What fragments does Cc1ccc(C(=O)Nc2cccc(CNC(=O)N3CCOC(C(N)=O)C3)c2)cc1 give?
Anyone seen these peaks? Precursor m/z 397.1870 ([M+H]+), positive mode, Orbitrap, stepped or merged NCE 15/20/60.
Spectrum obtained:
Ion m/z	Int.
58.065	3
86.060	48
102.055	2
119.049	11
131.081	100
132.044	20
224.107	5
267.113	3
